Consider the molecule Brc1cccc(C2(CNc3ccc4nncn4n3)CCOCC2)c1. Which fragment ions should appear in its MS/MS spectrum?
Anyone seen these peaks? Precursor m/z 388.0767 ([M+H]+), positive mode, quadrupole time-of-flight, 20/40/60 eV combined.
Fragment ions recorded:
strong (>30%): 121.0515 [C5H5N4+] 388.0775 [C17H19BrN5O+]
medium (5-30%): 136.0623 [C5H6N5+] 149.0701
weak (<5%): 94.0402 120.0433 129.0701 [C10H9+] 148.0624 [C6H6N5+] 168.9652 [C7H6Br+]
CCS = 180.2
